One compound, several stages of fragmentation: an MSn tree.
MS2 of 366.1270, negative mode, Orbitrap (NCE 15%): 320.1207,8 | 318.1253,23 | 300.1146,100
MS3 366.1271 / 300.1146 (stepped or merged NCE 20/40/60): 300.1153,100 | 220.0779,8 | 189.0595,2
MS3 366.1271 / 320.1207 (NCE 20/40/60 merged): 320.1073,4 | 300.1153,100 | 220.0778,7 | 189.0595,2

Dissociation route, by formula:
C17H18F2N3O4-, minus CH3FO2 gives C16H15FN3O2-
C17H18F2N3O4-, minus CH2O2 gives C16H16F2N3O2-
Adduct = [M+HCOO]-
Formula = C16H17F2N3O2
Smiles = Cn1cc(NC(=O)C2(c3ccc(F)cc3F)CCOCC2)cn1
